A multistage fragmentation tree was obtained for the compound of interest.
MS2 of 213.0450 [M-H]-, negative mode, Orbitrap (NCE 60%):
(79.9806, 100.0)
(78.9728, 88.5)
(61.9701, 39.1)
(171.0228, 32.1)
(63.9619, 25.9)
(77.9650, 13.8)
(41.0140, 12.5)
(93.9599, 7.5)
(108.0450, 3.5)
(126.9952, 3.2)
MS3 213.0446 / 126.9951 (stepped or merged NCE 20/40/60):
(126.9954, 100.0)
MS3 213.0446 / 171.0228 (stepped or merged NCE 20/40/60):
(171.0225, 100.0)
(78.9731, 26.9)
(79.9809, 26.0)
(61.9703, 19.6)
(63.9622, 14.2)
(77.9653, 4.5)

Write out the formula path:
C7H9N4O2S-, minus CH2N2 gives C6H7N2O2S-
Molecular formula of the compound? C7H10N4O2S. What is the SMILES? NC(N)=NS(=O)(=O)c1ccc(N)cc1. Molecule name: sulfaguanidine.
